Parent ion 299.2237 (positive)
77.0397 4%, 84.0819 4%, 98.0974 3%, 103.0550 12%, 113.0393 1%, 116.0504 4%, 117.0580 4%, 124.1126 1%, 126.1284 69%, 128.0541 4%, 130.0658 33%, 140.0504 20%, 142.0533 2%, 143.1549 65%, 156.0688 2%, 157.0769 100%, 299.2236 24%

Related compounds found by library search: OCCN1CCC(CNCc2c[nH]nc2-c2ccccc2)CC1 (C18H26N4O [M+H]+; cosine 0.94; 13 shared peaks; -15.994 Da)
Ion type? [M+H]+
Anyone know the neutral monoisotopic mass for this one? 298.2157
Neutral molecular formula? C18H26N4
Assign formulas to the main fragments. 157.0769 C10H9N2+; 143.1549 C8H19N2+; 126.1284 C8H16N+
Motif-indicating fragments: 84.0819 = tetrahydropyridinium (piperidine type); 77.0397 = phenyl
Annotated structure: CCCN1CCC(NCc2c[nH]nc2-c2ccccc2)CC1
Annotated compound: N-[(3-phenyl-1H-pyrazol-4-yl)methyl]-1-propylpiperidin-4-amine
Which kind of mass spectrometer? Bruker timsTOF Pro 2
Which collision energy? 20/40/60 eV combined
Collision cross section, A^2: 169.0
